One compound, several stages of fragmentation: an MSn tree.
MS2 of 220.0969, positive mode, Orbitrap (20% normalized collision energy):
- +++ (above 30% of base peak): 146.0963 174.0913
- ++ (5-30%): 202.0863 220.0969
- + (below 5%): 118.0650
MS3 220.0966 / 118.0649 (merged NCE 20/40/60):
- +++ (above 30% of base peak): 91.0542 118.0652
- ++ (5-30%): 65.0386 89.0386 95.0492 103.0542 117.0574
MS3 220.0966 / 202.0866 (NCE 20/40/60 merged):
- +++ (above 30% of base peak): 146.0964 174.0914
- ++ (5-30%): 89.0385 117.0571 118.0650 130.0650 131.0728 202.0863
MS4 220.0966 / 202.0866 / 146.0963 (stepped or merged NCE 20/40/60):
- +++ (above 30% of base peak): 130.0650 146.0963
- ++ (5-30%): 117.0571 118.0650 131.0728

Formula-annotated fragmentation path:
C12H14NO3+, minus C4H6O3 gives C8H8N+
C12H14NO3+, minus H2O gives C12H12NO2+, minus C2O2 gives C10H12N+
1. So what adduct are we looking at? [M+H]+
2. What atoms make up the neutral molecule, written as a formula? C12H13NO3
3. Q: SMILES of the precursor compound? O=C(O)CN1C(=O)CCCc2ccccc21
